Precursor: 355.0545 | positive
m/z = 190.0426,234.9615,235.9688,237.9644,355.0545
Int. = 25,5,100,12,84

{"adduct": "[M+Na]+", "neutral_mass": "332.0653", "formula": "C16H16N2O2S2", "name": "3-{[(2,5-dimethylphenyl)methanesulfinyl]methyl}-5-(thiophen-3-yl)-1,2,4-oxadiazole", "smiles": "Cc1ccc(C)c(CS(=O)Cc2noc(-c3ccsc3)n2)c1", "instrument": "Bruker timsTOF Pro 2", "collision_energy": "20 eV", "ccs": "177.4"}
